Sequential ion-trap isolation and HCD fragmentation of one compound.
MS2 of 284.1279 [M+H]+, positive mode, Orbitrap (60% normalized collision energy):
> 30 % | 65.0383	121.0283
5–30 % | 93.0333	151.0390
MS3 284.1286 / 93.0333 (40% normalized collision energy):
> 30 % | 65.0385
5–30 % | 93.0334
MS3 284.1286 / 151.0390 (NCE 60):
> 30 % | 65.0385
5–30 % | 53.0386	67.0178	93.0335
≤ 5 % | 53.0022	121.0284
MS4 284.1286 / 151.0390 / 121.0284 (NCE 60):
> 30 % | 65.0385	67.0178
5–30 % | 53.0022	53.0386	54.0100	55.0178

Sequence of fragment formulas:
C17H18NO3+, minus C11H13NO2 gives C6H5O+
C17H18NO3+, minus C9H11N gives C8H7O3+, minus CH2O gives C7H5O2+
formula: C17H17NO3
smiles: O=C(NC1(c2ccccc2)CC1)c1occ2c1CCOC2
